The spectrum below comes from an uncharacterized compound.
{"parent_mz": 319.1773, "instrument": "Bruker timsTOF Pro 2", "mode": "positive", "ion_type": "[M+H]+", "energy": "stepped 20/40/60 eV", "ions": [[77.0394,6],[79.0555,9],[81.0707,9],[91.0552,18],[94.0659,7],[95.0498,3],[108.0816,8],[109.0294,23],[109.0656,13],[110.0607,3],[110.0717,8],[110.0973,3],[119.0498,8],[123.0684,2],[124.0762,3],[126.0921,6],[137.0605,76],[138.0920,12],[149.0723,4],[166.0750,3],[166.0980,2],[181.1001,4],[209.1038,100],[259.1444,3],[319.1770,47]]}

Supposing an [M+H]+ ion, M works out to 319.1773 - 1.0073 = 318.1700 Da.
Within 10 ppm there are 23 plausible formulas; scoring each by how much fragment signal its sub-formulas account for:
C14H27N2O4P -2.6 ppm, 97%
C16H22N4O3 +2.6 ppm, 100%
C11H23ClN8O +5.3 ppm, 97%
C10H23N8O2P +5.9 ppm, 100%
C9H19FN10O2 +7.5 ppm, 100%
Candidate C16H22N4O3 preferred (+2.6 ppm, RDBE 8); candidates such as C10H23N8O2P achieve the same coverage only with more heteroatom kinds.
Candidate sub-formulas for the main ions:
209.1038 C9H13N4O2+, loss of C7H10O
138.0920 C8H12NO+, loss of C8H11N3O2
137.0605 C8H9O2+, loss of C8H14N4O
110.0717 C5H8N3+, loss of C11H15NO3
109.0656 C7H9O+, loss of C9H14N4O2
109.0294 C6H5O2+, loss of C10H18N4O
91.0552 C7H7+, loss of C9H16N4O3
81.0707 C6H9+, loss of C10H14N4O3
79.0555 C6H7+, loss of C10H16N4O3
Structure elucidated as COC1CN(C(=O)c2occc2C(C)C)CC1c1cn(C)nn1; its formula is C16H22N4O3.
A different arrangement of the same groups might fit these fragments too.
